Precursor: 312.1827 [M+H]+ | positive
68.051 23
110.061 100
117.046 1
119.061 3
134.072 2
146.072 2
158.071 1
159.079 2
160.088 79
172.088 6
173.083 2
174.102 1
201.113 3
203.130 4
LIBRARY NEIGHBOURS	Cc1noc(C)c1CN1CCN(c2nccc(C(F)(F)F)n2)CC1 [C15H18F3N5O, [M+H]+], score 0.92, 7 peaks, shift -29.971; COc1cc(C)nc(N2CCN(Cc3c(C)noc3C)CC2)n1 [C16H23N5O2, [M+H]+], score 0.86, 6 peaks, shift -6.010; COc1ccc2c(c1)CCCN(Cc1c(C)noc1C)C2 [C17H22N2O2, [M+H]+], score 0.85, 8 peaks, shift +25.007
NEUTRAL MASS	311.1746
FORMULA	C17H21N5O
FRAGMENTS	160.088 C9H10N3+, 110.061 C6H8NO+, 68.051 C4H6N+
SMILES	Cc1ccc(C#N)c(N2CCN(Cc3c(C)noc3C)CC2)n1
NAME	2-{4-[(3,5-dimethyl-1,2-oxazol-4-yl)methyl]piperazin-1-yl}-6-methylpyridine-3-carbonitrile
INSTRUMENT	Bruker timsTOF Pro 2
COLLISION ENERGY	40 eV
CCS	180.0
